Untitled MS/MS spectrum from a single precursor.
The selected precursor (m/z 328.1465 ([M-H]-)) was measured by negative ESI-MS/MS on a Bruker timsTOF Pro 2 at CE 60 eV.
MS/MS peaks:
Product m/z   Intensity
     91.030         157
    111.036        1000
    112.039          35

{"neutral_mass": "329.1540", "precursor_ion": "C18H19FN3O2-", "fragments": "111.036 C5H4FN2-, 91.030 C5H3N2-", "formula": "C18H20FN3O2", "rdbe": "10", "groups": "urea, benzene ring, pyridine, aryl fluoride", "smiles": "O=C(NCc1ccccc1OC1CCCC1)Nc1ccncc1F"}
